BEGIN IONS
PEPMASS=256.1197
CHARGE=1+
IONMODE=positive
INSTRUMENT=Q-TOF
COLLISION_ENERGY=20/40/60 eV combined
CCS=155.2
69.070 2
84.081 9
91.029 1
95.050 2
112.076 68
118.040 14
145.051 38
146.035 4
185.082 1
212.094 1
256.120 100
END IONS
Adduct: [M+H-H2O]+
Formula: C13H15N5O2
Smiles: CC1NC(=O)CCC1NC(=O)c1ccc2nc[nH]c2n1
